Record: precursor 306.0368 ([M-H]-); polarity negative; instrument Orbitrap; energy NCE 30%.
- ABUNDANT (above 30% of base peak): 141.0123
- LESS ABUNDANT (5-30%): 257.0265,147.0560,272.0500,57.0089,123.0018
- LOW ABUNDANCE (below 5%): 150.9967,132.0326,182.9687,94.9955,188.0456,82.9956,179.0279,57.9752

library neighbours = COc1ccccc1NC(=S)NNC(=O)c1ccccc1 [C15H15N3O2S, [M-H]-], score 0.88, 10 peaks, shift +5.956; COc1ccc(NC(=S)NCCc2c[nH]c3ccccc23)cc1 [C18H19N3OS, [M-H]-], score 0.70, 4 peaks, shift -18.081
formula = C13H13N3O2S2
rdbe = 9
smiles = c1ccc(C(=O)NNC(=S)Nc2ccc(OC)cc2)s1
name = 1-(4-methoxyphenyl)-3-(thiophene-2-carbonylamino)thiourea
